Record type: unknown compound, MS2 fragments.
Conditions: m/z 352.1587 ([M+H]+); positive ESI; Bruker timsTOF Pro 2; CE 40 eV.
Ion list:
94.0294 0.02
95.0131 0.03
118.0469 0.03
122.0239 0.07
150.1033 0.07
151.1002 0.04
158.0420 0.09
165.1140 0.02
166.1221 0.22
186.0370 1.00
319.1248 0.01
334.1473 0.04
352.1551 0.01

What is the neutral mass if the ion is [M+H]+? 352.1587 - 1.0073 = 351.1514 Da.
Tolerance 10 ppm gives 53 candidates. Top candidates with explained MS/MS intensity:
C13H20F3N5O3 -1.1 ppm, 100%
C16H19F2N5O2 +2.1 ppm, 100%
C14H24F2N3O3P -2.6 ppm, 100%
C19H18FN5O +5.4 ppm, 98%
C11H22FN7O3S +7.2 ppm, 100%
In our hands C16H19F2N5O2 and C13H20F3N5O3 covered the product ions equally; we went with C16H19F2N5O2 (+2.1 ppm, RDBE 9).
Reading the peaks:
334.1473 C16H18F2N5O+, loss of water (H2O)
186.0370 C8H6F2NO2+, loss of C8H14N4
158.0420 C7H6F2NO+, loss of C9H14N4O
122.0239 C6H4NO2+, loss of C10H16F2N4
Here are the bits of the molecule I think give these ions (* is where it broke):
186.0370 *C(=O)c1ccc(OCC(F)F)nc1
158.0420 *c1ccc(OCC(F)F)nc1
122.0239 *Oc1ccc(C(*)=O)cn1
The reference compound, Cc1cc(CNC(=O)c2ccc(OCC(F)F)nc2)nc(N(C)C)n1, has the formula C16H19F2N5O2.
